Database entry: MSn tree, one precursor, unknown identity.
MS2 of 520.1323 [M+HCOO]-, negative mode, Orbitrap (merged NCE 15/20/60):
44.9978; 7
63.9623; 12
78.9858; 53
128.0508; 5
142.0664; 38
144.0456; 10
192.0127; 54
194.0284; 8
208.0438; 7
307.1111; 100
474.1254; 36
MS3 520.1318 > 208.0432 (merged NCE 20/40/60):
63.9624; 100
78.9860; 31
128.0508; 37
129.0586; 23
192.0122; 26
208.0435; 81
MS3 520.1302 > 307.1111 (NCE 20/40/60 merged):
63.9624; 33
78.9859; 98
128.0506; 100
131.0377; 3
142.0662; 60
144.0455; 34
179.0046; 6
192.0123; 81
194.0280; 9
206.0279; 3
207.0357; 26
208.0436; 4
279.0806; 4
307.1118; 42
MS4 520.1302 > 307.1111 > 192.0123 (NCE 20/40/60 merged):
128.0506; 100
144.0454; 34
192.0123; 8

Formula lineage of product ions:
C24H27ClN3O6S- -(C14H17ClN2O4)-> C10H10NO2S-
Determine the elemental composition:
C23H26ClN3O4S
Structure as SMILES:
c1ccc2c(c1)c(S(=O)(=O)CC(=O)NCc1ccccc1Cl)cn2CC(=O)N(CC)CC
